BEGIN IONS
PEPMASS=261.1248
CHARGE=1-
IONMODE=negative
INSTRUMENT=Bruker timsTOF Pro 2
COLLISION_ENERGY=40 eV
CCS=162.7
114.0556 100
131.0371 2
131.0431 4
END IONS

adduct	[M-H]-
candidate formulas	C14H18N2O3 (+1.3 ppm), C11H19FN2O4 (-3.1 ppm), C7H15FN8O2 (+7.2 ppm); 13 CHNOPSFCl formulas within 10 ppm
formula	C14H18N2O3
fragments	114.0556 C5H8NO2-
smiles	CC(CC(=O)N1CCCC1C(=O)O)c1ccncc1
name	1-[3-(pyridin-4-yl)butanoyl]pyrrolidine-2-carboxylic acid
